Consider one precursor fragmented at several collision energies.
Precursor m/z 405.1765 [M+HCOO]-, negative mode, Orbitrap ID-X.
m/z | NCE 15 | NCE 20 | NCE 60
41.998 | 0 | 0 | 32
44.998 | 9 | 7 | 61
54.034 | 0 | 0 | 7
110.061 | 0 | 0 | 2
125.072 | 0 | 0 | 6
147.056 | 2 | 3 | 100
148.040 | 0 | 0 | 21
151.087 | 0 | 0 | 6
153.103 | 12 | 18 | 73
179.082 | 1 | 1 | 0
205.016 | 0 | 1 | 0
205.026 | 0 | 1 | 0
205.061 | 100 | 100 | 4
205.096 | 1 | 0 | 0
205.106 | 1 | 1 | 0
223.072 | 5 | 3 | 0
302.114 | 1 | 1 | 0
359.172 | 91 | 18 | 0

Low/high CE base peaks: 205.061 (C10H9N2O3-) / 147.056 (C8H7N2O-).
Q: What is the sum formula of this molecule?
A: C18H24N4O4
Q: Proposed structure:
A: NC(=O)COc1cccc(CNC(=O)N2CCCC2C(=O)NC2CC2)c1
